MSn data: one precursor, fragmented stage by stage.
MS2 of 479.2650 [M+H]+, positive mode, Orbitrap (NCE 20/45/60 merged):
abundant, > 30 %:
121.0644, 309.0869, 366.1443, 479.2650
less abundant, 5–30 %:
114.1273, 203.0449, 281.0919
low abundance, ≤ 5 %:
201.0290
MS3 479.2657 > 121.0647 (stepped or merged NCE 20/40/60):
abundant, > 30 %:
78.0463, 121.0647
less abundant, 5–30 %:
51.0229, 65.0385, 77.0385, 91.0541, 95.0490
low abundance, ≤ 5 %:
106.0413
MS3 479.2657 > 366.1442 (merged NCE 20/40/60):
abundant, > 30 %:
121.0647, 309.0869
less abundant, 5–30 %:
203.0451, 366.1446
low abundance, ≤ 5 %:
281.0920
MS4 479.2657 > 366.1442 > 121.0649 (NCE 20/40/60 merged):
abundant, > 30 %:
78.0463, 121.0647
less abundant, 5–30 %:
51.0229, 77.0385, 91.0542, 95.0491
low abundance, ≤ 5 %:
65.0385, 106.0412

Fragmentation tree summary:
C27H35N4O4+ -(C19H26N4O3)-> C8H9O+
C27H35N4O4+ -(C7H15N)-> C20H20N3O4+ -(C12H11N3O3)-> C8H9O+
Which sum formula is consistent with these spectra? C27H34N4O4. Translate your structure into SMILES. CCC1CCCCN1CCCNC(=O)c1ccc2c(=O)n(Cc3ccc(OC)cc3)c(=O)[nH]c2c1.
